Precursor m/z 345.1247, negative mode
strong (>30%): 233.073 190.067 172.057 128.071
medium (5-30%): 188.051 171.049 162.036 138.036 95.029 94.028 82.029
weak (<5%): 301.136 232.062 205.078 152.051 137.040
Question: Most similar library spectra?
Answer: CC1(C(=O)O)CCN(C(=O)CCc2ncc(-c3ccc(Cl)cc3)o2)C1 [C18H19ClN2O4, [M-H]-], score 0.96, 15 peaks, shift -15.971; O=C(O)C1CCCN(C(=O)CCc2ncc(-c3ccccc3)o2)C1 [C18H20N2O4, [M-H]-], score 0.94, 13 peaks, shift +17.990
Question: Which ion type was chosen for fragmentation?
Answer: [M-H]-
Question: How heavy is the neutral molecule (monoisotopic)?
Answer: 346.1329
Question: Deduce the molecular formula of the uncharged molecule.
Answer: C18H19FN2O4
Question: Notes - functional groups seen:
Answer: carboxylic acid, amide, benzene ring, pyrrolidine, aryl fluoride
Question: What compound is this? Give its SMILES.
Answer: C1N(C(=O)CCc2ncc(-c3ccc(F)cc3)o2)CCC1(C)C(=O)O
Question: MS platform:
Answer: Bruker timsTOF Pro 2
Question: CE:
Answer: 40 eV
Question: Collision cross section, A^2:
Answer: 178.1
